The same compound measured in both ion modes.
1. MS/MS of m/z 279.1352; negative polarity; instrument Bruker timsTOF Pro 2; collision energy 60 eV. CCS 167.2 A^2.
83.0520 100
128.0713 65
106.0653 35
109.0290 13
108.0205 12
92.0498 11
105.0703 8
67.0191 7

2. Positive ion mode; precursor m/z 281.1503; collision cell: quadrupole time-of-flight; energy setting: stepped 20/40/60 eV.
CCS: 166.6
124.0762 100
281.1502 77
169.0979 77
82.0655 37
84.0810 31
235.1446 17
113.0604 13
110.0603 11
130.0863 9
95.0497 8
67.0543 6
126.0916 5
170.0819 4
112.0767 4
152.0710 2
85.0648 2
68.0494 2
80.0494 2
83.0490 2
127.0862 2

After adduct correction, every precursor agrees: 280.1425 from 279.1352 as [M-H]-, 280.1430 from 281.1503 as [M+H]+.
Top-ranked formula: C14H20N2O4
Interpreted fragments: from the [M+H]+ precursor, 235.1446 C13H19N2O2+; 169.0979 C8H13N2O2+; 124.0762 C7H10NO+; 84.0810 C5H10N+; 82.0655 C5H8N+
Suggested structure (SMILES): Cc1noc(C)c1C(C)C(=O)NC(C)(C(=O)O)C1CC1
